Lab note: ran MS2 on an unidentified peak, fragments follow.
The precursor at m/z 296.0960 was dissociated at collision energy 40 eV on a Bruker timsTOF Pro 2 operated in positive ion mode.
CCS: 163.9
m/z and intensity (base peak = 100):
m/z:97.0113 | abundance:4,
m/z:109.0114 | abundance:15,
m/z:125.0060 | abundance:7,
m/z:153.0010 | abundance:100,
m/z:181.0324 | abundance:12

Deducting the [M+H]+ adduct from the precursor gives 296.0960 - 1.0073 = 295.0887 Da.
We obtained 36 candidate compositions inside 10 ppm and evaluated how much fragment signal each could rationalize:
C11H18FNO5S -0.8 ppm, 19%
C14H17NO4S +3.0 ppm, 100%
C12H19F2NOS2 +3.8 ppm, 19%
C8H18N5O3PS +6.5 ppm, 100%
C9H15F2N5O2S -9.2 ppm, 100%
Equal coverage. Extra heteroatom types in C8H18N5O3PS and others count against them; C14H17NO4S stands (+3.0 ppm, RDBE 7).
Key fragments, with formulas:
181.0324 C9H9O2S+, loss of C5H9NO2
153.0010 C7H5O2S+, loss of C7H13NO2
125.0060 C6H5OS+, loss of C8H13NO3
109.0114 C6H5S+, loss of C8H13NO4
97.0113 C5H5S+, loss of C9H13NO4
Identified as CCS(=O)c1ccccc1C(=O)NC1CC(C(=O)O)C1 (molecular formula C14H17NO4S).
